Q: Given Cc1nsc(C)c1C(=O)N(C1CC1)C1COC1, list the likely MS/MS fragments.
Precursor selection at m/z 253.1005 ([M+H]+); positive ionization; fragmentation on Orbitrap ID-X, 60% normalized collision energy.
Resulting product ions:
above 30% of base peak | 41.038 [C3H5+], 70.995, 98.989, 139.032 [C6H7N2S+], 140.016 [C6H6NOS+]
5-30% | 126.037, 153.048 [C7H9N2S+]
